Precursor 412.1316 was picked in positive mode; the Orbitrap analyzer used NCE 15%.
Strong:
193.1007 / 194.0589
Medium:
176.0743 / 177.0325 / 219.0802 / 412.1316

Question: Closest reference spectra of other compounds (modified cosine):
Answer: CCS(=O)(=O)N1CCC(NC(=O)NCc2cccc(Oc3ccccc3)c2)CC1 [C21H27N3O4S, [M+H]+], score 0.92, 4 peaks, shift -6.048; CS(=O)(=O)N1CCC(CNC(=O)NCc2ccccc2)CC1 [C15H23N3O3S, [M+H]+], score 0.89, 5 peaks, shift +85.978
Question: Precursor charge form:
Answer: [M+H]+
Question: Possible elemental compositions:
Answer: C16H21F4N3O3S (+0.8 ppm), C27H16F3N (+2.0 ppm), C13H28ClF2N3O3S2 (+3.5 ppm); 90 CHNOPSFCl formulas within 5 ppm
Question: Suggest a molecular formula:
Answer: C16H21F4N3O3S
Question: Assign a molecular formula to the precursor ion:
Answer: C16H22F4N3O3S+
Question: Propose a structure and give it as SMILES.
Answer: CCS(=O)(=O)N1CCC(NC(=O)NCc2ccc(F)cc2C(F)(F)F)CC1
